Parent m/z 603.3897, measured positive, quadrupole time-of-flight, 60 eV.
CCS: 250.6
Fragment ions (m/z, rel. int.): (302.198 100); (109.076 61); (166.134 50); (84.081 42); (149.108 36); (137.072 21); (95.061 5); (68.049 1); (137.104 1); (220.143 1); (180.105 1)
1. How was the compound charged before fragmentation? [2M+H]+
2. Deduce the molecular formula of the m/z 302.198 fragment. C16H24N5O+
3. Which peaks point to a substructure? 84.081 = tetrahydropyridinium (piperidine type)
4. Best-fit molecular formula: C16H23N5O
5. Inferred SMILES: C1CCC(c2cnn(C)c2)N(C(=O)Cc2c(C)n[nH]c2C)C1
6. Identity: 2-(3,5-dimethyl-1H-pyrazol-4-yl)-1-[2-(1-methyl-1H-pyrazol-4-yl)piperidin-1-yl]ethan-1-one
